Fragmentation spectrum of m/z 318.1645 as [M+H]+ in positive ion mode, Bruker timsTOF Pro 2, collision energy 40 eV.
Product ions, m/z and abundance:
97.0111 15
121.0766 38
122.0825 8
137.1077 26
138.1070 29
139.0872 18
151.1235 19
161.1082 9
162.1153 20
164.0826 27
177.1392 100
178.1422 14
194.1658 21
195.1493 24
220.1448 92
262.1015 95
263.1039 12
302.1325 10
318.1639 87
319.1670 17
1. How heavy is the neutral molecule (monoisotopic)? 317.1562
2. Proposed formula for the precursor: C17H24N3OS+
3. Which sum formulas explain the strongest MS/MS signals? 262.1015 C13H16N3OS+; 220.1448 C12H18N3O+; 177.1392 C11H17N2+
4. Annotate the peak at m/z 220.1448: C12H18N3O+
5. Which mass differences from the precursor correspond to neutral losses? C4H8 (butene) to 262.1015
6. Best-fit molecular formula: C17H23N3OS
7. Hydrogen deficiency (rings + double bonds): 8
8. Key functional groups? amide, thiophene, imidazole
9. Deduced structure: CC(C)(C)c1cn2c(n1)CCC(NC(=O)Cc1ccsc1)C2
